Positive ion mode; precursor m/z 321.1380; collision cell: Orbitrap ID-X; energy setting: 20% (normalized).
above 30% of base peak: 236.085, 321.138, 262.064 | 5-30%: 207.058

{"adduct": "[M+H]+", "neutral_mass": "320.1307", "formula": "C15H20N4O2S", "fragments": "262.064 C12H12N3O2S+; 236.085 C11H14N3OS+; 207.058 C10H11N2OS+", "smiles": "CC(C)NC(=O)N1CCCC(c2nnc(-c3cccs3)o2)C1"}
